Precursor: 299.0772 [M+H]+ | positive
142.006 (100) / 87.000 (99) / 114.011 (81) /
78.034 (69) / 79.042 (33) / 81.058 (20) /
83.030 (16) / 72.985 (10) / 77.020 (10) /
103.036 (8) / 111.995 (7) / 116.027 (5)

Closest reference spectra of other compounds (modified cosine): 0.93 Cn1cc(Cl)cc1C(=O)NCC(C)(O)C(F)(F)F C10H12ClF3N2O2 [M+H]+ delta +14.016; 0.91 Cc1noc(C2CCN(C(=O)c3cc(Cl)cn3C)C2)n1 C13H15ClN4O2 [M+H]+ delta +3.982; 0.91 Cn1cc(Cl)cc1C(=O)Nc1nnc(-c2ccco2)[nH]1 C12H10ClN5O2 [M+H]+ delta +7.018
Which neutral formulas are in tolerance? C14H10N4O4 (-0.9 ppm), C11H14ClF3N2O2 (+1.1 ppm), C14H13ClF2N2O (+5.0 ppm); 50 CHNOPSFCl formulas within 10 ppm
Which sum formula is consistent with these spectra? C11H14ClF3N2O2
Give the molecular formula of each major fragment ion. 142.006 C6H5ClNO+, 114.011 C5H5ClN+, 78.034 C5H4N+
Candidate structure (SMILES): CCC(NC(=O)c1cc(Cl)cn1C)C(O)C(F)(F)F
Instrument: Bruker timsTOF Pro 2
Energy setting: 60 eV
CCS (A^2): 159.9
